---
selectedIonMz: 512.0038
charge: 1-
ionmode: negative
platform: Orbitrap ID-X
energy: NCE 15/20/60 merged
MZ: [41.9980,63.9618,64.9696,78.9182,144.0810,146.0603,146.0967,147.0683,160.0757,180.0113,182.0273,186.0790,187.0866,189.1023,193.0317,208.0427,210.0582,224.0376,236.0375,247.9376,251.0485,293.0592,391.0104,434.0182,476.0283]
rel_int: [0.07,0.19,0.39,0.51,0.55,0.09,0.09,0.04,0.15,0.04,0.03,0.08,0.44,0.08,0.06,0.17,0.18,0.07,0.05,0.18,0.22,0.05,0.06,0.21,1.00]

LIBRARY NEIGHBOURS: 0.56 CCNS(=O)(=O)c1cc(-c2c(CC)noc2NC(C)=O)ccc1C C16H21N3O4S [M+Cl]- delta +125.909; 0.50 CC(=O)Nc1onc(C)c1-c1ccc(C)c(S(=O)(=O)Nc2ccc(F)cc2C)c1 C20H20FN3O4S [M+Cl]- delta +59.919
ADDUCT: [M+Cl]-
FORMULA: C20H20BrN3O4S
GROUPS: amide, sulfonamide, benzene ring, aryl bromide
SMILES: CC(=O)Nc1onc(C)c1-c1ccc(C)c(S(=O)(=O)NCc2ccc(Br)cc2)c1
NAME: N-[4-(3-{[(4-BROMOPHENYL)METHYL]SULFAMOYL}-4-METHYLPHENYL)-3-METHYL-1,2-OXAZOL-5-YL]ACETAMIDE
